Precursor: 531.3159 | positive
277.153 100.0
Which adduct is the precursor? [2M+Na]+
Determine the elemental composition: C13H22N2O3
Calculated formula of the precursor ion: C26H44N4NaO6+
Major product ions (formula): 277.153 C13H22N2NaO3+
Instrument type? Bruker timsTOF Pro 2
Collision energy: 20 eV
CCS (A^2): 235.5
